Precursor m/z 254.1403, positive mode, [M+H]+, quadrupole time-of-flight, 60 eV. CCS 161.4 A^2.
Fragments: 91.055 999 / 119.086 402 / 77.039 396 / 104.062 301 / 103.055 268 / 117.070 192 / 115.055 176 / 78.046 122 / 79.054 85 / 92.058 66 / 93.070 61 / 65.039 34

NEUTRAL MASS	253.1327
PRECURSOR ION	C14H16N5+
FORMULA	C14H15N5
RDBE	10
SMILES	Cc1ccc(C)c(Cn2cnc3c(N)ncnc32)c1
NAME	9-[(2,5-dimethylphenyl)methyl]-9H-purin-6-amine
